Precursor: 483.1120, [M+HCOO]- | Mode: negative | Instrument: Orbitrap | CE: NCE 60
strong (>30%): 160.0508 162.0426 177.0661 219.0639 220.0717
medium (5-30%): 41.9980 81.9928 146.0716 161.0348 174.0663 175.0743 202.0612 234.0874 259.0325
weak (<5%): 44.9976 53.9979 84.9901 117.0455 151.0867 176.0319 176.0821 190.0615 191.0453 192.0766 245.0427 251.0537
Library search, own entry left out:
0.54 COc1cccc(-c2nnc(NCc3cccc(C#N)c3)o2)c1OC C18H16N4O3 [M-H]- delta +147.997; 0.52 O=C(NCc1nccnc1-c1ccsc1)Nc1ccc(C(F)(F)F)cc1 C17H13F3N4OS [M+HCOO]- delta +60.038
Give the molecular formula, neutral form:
C19H17F3N4O5
Substructure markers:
41.9980 = cyanate
rdbe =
12
Write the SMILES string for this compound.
N(C(=O)Cn1c(=O)c2c(OC)c(C)cnc2n(C)c1=O)c1ccc(OC(F)(F)F)cc1
